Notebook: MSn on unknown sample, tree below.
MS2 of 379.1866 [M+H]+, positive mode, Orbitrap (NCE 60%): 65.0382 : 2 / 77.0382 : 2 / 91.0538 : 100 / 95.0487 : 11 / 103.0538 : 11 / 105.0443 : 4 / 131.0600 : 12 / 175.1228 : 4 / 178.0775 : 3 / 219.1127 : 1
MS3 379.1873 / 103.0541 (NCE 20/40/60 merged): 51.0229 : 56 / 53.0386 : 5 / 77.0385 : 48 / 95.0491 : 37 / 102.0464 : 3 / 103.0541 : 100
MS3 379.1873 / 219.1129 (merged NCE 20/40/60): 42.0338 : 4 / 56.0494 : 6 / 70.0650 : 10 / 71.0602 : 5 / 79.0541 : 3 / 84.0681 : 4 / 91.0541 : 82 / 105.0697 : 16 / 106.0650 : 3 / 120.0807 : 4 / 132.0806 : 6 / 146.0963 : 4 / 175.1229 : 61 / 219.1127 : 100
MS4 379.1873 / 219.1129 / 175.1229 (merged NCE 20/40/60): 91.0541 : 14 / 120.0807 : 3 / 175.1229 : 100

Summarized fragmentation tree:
C20H23N6O2+, minus C12H16N6O2 gives C8H7+
C20H23N6O2+, minus C8H8N4 gives C12H15N2O2+, minus CO2 gives C11H15N2+
{"formula": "C20H22N6O2", "name": "Benzyl 4-(phenyl(1H-tetrazol-5-yl)methyl)piperazine-1-carboxylate", "smiles": "O=C(OCc1ccccc1)N1CCN(C(c2ccccc2)c2nn[nH]n2)CC1"}
